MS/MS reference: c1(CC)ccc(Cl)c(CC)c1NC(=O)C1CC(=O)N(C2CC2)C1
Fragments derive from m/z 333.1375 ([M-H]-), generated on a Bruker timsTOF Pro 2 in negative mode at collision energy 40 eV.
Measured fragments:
peak_mz: [264.0795,236.0847,182.0738,232.0894,218.0731,333.1366,315.1263,246.0689,138.0557,263.0719,192.0586,276.0771]
i: [100,59,50,47,45,35,16,12,10,6,6,6]
CCS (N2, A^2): 192.2
